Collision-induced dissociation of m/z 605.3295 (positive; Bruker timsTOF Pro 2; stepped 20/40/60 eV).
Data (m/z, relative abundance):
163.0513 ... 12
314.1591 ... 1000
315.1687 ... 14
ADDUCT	[2M+Na]+
FORMULA	C14H21N5O2
SMILES	O=C(CN1CCCNC1=O)N1CCCC(c2ccn[nH]2)C1
NAME	1-{2-oxo-2-[3-(1H-pyrazol-5-yl)piperidin-1-yl]ethyl}-1,3-diazinan-2-one
